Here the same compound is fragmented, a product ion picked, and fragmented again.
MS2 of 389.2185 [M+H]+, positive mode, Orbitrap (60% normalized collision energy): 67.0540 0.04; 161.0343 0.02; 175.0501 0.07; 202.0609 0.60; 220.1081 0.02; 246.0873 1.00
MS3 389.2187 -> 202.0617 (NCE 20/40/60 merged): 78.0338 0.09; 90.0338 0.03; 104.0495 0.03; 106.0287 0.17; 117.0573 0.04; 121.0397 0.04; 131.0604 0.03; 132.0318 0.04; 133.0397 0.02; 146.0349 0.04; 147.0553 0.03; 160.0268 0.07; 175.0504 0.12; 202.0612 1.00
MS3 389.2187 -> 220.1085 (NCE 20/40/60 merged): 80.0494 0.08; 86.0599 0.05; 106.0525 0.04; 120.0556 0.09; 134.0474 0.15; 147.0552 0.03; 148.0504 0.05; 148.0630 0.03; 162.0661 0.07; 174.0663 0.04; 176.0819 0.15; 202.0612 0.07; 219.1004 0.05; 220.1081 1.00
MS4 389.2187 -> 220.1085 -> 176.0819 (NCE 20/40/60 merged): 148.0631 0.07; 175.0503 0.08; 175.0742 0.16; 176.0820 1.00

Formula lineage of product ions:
C20H29N4O4+ -(C10H21NO2)-> C10H8N3O2+
C20H29N4O4+ -(C9H15NO2)-> C11H14N3O2+ -(C2H4O)-> C9H10N3O+
1. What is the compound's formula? C20H28N4O4
2. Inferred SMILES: N(CC1(O)CCCCCC1)C(=O)Nc1ccc2nc(N3CCOCC3)oc2c1
